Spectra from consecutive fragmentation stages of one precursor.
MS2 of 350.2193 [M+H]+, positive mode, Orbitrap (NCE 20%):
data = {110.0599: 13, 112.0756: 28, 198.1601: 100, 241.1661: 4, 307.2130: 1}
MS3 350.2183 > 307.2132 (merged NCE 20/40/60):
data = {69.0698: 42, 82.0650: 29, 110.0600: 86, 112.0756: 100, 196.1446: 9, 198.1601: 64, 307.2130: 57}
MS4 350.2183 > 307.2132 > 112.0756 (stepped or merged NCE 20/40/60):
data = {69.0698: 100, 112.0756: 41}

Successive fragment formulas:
C17H28N5O3+ -(CHNO)-> C16H27N4O2+ -(C10H17N3O)-> C6H10NO+
What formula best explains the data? C17H27N5O3. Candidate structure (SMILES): CCc1ncc(CNC(=O)N2CCN(C(=O)N3CCCCC3)CC2)o1.
